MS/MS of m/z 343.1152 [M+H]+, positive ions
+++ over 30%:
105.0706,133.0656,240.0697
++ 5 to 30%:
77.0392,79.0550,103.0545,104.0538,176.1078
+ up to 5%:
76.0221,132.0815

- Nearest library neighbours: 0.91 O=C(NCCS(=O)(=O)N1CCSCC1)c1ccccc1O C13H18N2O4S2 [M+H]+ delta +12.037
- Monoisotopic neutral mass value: 342.1072
- Which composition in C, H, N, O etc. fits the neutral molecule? C15H22N2O3S2
- Major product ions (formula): 240.0697 C11H14NO3S+, 133.0656 C9H9O+, 105.0706 C8H9+
- Which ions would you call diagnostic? 77.0392 = phenyl
- Elucidated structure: Cc1cc(C)cc(C(=O)NCCS(=O)(=O)N2CCSCC2)c1
- MS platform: Bruker timsTOF Pro 2
- Which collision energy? 20/40/60 eV combined
- CCS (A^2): 183.5
